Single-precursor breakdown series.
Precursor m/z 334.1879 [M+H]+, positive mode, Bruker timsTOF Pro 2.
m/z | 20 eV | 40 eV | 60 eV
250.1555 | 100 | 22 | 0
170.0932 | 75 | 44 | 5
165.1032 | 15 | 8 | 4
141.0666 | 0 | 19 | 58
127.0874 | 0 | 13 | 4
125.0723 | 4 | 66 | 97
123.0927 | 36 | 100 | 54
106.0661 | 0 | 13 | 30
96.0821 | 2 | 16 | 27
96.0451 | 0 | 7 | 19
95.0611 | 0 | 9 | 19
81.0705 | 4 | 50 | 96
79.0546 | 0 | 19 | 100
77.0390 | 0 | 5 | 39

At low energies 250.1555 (C13H20N3O2+) dominates the spectrum; 79.0546 (C6H7+) does so at high energies.
{"formula": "C16H23N5O3", "smiles": "o1nc(C2(NCc3cc(=O)n(C)c(=O)n3C)CCCCC2)nc1C"}
